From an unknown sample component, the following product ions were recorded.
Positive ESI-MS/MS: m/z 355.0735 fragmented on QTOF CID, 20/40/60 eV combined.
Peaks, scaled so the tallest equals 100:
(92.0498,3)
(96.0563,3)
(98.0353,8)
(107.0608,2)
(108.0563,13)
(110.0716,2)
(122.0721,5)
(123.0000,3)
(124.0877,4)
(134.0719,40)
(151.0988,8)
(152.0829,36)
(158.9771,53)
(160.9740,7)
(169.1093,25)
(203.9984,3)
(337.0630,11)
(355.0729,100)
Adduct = [M+H]+
Neutral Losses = H2O (water) to 337.0630
Formula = C15H16Cl2N4O2
Smiles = O=C(Cc1c(Cl)cccc1Cl)NCC1CCC(c2ncn[nH]2)O1
